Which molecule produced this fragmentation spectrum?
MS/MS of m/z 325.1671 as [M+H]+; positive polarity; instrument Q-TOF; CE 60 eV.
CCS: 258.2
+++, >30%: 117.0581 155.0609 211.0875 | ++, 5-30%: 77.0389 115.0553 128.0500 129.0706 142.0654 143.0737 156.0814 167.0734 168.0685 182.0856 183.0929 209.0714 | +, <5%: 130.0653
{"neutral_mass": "324.1586", "precursor_ion": "C18H21N4O2+", "fragments": "211.0875 C13H11N2O+; 209.0714 C13H9N2O+; 183.0929 C12H11N2+; 182.0856 C12H10N2+; 168.0685 C11H8N2+; 167.0734 C12H9N+; 155.0609 C10H7N2+; 77.0389 C6H5+", "diagnostic_ions": "77.0389 = phenyl", "formula": "C18H20N4O2", "rdbe": "11", "groups": "amide, benzene ring, pyrazole", "smiles": "NC(=O)CC1CN(C(=O)c2nn(-c3ccccc3)c3c2CCC3)C1", "name": "2-(1-{1-phenyl-1H,4H,5H,6H-cyclopenta[c]pyrazole-3-carbonyl}azetidin-3-yl)acetamide"}
